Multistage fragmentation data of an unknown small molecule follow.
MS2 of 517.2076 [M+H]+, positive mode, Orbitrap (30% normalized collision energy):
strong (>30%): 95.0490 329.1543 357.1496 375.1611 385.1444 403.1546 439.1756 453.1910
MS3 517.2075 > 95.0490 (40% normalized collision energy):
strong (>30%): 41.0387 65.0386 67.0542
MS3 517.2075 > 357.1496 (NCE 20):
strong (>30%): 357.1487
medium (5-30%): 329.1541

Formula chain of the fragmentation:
C27H33O10+ -(C21H26O9)-> C6H7O+
1. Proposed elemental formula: C27H32O10
2. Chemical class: Fatty Acyls / Eicosanoids
3. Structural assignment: COC(=O)C(O)C1C2(C)CC3(O)C(C(=O)C2O)C24OC25CC(=O)OC(c2ccoc2)C5(C)CCC4C13C
